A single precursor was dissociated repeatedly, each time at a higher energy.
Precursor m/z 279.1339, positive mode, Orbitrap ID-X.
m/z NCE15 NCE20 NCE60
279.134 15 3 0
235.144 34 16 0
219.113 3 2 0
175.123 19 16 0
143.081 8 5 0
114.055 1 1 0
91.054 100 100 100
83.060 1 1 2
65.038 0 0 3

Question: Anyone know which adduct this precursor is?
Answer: [M+H]+
Question: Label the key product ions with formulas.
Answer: 235.144 C13H19N2O2+; 175.123 C11H15N2+; 91.054 C7H7+
Question: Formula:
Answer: C14H18N2O4
Question: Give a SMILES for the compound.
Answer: COC(=O)C1CNCCN1C(=O)OCc1ccccc1
